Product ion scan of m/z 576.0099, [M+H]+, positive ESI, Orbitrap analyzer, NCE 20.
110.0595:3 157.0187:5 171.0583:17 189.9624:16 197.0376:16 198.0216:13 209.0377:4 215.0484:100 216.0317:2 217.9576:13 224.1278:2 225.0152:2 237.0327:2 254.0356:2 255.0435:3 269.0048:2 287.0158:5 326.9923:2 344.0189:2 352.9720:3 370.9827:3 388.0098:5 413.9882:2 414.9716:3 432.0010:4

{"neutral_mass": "575.0021", "formula": "C17H17N7O8S4", "precursor_ion": "C17H18N7O8S4+", "fragments": "414.9716 C14H11N2O7S3+; 255.0435 C10H11N2O4S+; 217.9576 C6H4NO4S2+; 215.0484 C8H11N2O3S+; 209.0377 C9H9N2O2S+; 197.0376 C8H9N2O2S+; 189.9624 C5H4NO3S2+", "smiles": "COC1(NC(=O)C2SC(=C(C(N)=O)C(=O)O)S2)C(=O)N2C(C(=O)O)=C(CSc3nnnn3C)CSC21", "name": "cefotetan"}
